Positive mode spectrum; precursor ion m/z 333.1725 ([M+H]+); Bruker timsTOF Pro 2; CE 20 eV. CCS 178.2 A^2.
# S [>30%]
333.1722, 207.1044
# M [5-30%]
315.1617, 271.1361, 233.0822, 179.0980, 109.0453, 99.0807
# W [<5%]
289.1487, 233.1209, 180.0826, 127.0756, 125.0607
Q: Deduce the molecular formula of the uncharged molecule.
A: C17H21FN4O2
Q: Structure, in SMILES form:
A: Cc1c(NC(=O)C2CCCOC2C)nnn1Cc1ccccc1F
